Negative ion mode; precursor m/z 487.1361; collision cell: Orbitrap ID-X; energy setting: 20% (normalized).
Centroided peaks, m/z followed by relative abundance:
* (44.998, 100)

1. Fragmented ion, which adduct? [M+HCOO]-
2. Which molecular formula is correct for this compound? C20H24F2N2O5S
3. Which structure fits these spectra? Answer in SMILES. c1ccc(C(=O)N2C3CCC2CC2(C3)CN(C)C(=O)C(C)O2)c(S(=O)(=O)C(F)F)c1
